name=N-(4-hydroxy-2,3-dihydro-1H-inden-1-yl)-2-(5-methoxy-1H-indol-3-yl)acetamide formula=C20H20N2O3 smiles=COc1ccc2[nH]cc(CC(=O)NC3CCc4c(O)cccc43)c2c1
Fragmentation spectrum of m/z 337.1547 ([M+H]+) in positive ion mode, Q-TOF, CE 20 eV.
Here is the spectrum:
strong [over 30%]: 133.0655 [C9H9O+],160.0767 [C10H10NO+],205.0983 [C11H13N2O2+]
medium [5 to 30%]: 188.0712 [C11H10NO2+]
weak [up to 5%]: 105.0704 [C8H9+],292.1575 [C19H20N2O+]
Ion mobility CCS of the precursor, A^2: 182.3
